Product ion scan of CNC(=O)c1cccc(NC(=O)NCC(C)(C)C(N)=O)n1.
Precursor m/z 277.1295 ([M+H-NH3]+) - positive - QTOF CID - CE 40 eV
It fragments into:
- 72.080 | 22 [C4H10N+]
- 91.029 | 96 [C5H3N2+]
- 93.045 | 141 [C5H5N2+]
- 119.024 | 798 [C6H3N2O+]
- 133.039 | 88 [C7H5N2O+]
- 147.019 | 258 [C7H3N2O2+]
- 160.051 | 999 [C8H6N3O+]
- 178.060 | 197 [C8H8N3O2+]
Ion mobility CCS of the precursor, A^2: 164.3
